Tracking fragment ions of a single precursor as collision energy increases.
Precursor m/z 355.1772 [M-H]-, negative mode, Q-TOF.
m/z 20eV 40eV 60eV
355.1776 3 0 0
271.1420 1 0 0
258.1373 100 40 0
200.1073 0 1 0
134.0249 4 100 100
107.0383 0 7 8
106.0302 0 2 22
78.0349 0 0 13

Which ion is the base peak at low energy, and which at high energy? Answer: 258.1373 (C15H18N2O2-) and 134.0249 (C7H4NO2-), respectively.
FORMULA: C19H24N4O3
NAME: 2-{8-azabicyclo[3.2.1]octan-3-yl}-N-{4-[(3-methyl-1,2,4-oxadiazol-5-yl)methoxy]phenyl}acetamide
SMILES: Cc1noc(COc2ccc(NC(=O)CC3CC4CCC(C3)N4)cc2)n1
